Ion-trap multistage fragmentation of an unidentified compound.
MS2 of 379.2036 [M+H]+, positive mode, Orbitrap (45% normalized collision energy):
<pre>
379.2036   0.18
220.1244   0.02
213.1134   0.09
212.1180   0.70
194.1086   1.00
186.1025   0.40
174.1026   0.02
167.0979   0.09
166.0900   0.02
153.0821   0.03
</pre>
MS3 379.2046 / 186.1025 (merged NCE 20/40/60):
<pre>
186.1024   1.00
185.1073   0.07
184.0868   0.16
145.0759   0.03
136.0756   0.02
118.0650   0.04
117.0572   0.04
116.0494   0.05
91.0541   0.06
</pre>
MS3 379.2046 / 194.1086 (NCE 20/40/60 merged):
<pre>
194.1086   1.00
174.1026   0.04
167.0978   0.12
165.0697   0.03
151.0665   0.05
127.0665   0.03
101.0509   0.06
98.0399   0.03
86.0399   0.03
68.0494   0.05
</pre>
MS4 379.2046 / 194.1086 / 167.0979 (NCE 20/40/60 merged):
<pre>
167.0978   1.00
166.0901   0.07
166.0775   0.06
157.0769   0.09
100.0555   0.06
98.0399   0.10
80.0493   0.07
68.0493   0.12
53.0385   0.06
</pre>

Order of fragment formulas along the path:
C21H24FN6+, minus C10H12FN3 gives C11H12N3+
C21H24FN6+, minus C11H11N3 gives C10H13FN3+, minus CHN gives C9H12FN2+
Q: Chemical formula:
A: C21H23FN6
Q: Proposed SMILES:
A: Cc1nc(C2CC2)nc(N2CCN(c3nc4c(cc3C#N)CCC4)CC2)c1F
